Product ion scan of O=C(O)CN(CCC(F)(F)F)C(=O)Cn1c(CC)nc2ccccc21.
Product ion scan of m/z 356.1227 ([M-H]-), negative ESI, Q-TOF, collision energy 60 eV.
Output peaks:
strong (>30%): 143.0612 144.0689
medium (5-30%): 130.0531 131.0612 145.0765 157.0766 159.0925
weak (<5%): 74.0240 117.0466
CCS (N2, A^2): 181.8
